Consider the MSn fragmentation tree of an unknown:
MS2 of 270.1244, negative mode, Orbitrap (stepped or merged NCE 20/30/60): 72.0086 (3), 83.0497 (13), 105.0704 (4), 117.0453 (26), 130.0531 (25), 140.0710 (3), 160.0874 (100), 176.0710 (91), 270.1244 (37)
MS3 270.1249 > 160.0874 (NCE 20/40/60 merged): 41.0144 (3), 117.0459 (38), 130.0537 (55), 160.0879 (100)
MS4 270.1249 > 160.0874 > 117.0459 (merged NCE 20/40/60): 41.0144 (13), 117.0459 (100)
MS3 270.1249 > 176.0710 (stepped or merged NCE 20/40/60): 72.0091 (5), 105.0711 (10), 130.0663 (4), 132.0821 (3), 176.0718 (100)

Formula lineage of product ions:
C15H16N3O2- -(C6H6O2)-> C9H10N3- -(C2H5N)-> C7H5N2-
ADDUCT	[M-H]-
FORMULA	C15H17N3O2
SMILES	CC1=C(C(=O)N(C)Cc2nc3ccccc3[nH]2)CCO1
